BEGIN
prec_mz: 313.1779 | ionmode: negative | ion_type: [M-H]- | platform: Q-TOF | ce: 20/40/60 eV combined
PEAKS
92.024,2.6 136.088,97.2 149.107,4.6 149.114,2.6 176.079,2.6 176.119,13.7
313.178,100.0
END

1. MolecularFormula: C16H22N6O
2. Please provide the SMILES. CC(C)c1nccc(NC2CCC(=O)NC2c2cnn(C)c2)n1
